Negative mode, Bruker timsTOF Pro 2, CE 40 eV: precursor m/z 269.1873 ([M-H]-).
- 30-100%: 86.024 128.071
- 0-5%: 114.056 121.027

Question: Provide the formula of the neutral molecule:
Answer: C14H26N2O3
Question: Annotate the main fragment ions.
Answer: 128.071 C6H10NO2-; 114.056 C5H8NO2-; 86.024 C3H4NO2-
Question: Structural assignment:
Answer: CCCN(CC(=O)O)CC(=O)N1CC(C)CC(C)C1
